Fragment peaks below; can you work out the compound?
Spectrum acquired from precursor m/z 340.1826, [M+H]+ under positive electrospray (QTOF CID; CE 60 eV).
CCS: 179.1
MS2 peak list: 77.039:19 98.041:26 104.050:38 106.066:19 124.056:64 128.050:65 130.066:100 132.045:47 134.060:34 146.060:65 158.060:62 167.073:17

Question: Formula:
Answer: C20H22FN3O
Question: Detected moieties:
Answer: lactam, secondary amine, benzene ring, pyridine, aryl fluoride
Question: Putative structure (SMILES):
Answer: CC(NC1CCC2(CC1)C(=O)Nc1ccccc12)c1ccncc1F
